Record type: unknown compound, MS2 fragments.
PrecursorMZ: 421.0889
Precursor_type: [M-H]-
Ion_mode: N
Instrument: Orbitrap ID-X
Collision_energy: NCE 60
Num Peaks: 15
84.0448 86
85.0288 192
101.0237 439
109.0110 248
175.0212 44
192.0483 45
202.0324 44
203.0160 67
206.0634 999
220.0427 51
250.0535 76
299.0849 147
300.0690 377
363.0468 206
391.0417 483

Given [M-H]-, one obtains M = 421.0889 + 1.0073 = 422.0962 Da.
Note: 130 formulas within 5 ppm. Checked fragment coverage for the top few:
C14H23ClN6O3S2 0.0 ppm, 100%
C11H17F2N10O2PS -0.1 ppm, 100%
C13H23N6O4PS2 +0.5 ppm, 100%
C13H20F5N4O2PS -0.7 ppm, 99%
C19H22N2O5S2 -2.0 ppm, 100%
Tie-break: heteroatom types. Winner C19H22N2O5S2 (-2.0 ppm, RDBE 10); runner-up C14H23ClN6O3S2 needs more element kinds.
Product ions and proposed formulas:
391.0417 C17H15N2O5S2-, loss of C2H6
363.0468 C16H15N2O4S2-, loss of C3H6O
206.0634 C11H12NOS-, loss of C8H9NO4S
192.0483 C10H10NOS-, loss of C9H11NO4S
109.0110 C6H5S-, loss of C13H16N2O5S
84.0448 C4H6NO-, loss of C15H15NO4S2
Give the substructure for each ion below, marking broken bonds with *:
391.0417 *Oc1ccc(NS(=O)(=O)c2cc3c(s2)CCN(C(=O)C2CC2)C3)cc1O*
206.0634 *c1cc2c(s1)CCN(C(=O)C1CC1)C2
84.0448 *N(*)C(=O)C1CC1
Assigned: 5-CYCLOPROPANECARBONYL-N-(3,4-DIMETHOXYPHENYL)-4H,5H,6H,7H-THIENO[3,2-C]PYRIDINE-2-SULFONAMIDE / C19H22N2O5S2 / C1Cc2sc(S(=O)(=O)Nc3ccc(OC)c(OC)c3)cc2CN1C(=O)C1CC1
